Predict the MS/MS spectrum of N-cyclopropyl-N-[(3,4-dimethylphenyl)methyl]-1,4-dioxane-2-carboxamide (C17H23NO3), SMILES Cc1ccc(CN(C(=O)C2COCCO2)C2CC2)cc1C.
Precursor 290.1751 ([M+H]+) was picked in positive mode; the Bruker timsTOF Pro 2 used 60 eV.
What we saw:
s [> 30 %] at m/z 91.055 [C7H7+]; 119.086 [C9H11+].
m [5–30 %] at m/z 77.039 [C6H5+]; 79.054; 93.070 [C7H9+]; 103.055 [C8H7+]; 104.062 [C8H8+]; 115.055 [C9H7+]; 117.070 [C9H9+].
w [≤ 5 %] at m/z 65.039.
